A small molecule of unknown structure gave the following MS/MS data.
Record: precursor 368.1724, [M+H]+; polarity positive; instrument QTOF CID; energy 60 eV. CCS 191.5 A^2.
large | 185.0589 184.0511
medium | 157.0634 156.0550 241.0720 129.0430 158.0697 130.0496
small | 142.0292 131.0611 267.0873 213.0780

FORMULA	C19H21N5O3
SMILES	CC(=O)NC1CN(C(=O)c2cc(-c3ccco3)nc3c2cnn3C(C)C)C1
NAME	N-{1-[6-(furan-2-yl)-1-(propan-2-yl)-1H-pyrazolo[3,4-b]pyridine-4-carbonyl]azetidin-3-yl}acetamide
